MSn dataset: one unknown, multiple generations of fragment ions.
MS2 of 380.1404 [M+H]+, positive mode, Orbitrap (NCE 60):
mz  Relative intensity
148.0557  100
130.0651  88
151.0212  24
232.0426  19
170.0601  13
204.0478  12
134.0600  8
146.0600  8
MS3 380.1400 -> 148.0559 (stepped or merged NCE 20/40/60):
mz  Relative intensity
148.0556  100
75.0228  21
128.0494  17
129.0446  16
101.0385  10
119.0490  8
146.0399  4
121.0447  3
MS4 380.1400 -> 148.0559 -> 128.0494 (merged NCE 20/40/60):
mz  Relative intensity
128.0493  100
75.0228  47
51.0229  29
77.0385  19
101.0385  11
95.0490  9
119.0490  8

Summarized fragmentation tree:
C21H19FN3O3+ -(C12H12N2O3)-> C9H7FN+ -(FH)-> C9H6N+
1. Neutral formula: C21H18FN3O3
2. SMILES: O=C(Cn1ccc2ccc(F)cc21)NC(Cc1c[nH]c2ccccc12)C(=O)O
